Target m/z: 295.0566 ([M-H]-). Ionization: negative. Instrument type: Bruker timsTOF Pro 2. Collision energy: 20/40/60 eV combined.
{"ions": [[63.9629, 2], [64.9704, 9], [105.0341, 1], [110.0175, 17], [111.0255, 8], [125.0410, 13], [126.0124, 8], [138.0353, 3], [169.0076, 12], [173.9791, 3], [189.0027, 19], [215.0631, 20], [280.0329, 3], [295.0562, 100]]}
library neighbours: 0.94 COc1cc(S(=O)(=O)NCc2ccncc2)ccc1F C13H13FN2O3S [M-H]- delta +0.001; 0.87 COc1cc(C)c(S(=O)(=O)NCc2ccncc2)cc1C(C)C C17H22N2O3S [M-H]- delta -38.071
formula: C13H13FN2O3S
fragments: 189.0027 C7H6FO3S-, 125.0410 C7H6FO-, 110.0175 C6H3FO-
smiles: c1cncc(CNS(=O)(=O)c2ccc(F)c(OC)c2)c1
